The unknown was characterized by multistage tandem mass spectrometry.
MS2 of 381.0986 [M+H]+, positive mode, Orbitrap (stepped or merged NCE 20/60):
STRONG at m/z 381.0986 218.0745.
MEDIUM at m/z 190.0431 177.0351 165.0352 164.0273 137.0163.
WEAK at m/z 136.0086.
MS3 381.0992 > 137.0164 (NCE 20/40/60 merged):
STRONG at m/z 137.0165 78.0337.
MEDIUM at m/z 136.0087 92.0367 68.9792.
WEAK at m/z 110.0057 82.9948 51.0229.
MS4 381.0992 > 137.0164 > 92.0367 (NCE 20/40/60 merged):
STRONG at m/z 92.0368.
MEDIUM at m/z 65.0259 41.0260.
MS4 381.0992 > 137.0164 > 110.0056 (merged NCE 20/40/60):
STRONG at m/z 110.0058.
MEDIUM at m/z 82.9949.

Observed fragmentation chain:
C17H16F3N4OS+ -(C11H11F3N2O)-> C6H5N2S+ -(CHS)-> C5H4N2+
C17H16F3N4OS+ -(C11H11F3N2O)-> C6H5N2S+ -(CHN)-> C5H4NS+
Formula: C17H15F3N4OS
Smiles: FC(F)(F)c1cccc(OCC2CCN(c3nc4cnccc4s3)C2)n1
